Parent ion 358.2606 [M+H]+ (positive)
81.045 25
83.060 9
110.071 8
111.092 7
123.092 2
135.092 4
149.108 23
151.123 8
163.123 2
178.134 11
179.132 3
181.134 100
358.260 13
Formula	C20H31N5O
Fragments	181.134 C10H17N2O+, 178.134 C10H16N3+, 151.123 C9H15N2+, 149.108 C9H13N2+, 111.092 C6H11N2+, 110.071 C5H8N3+, 83.060 C4H7N2+, 81.045 C4H5N2+
Rdbe	8
Smiles	Cc1nn(C)c(C)c1C1OCCC1CNCc1ccnn1C1CCCC1
Instrument	Bruker timsTOF Pro 2
Collision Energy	stepped 20/40/60 eV
Ccs	181.8
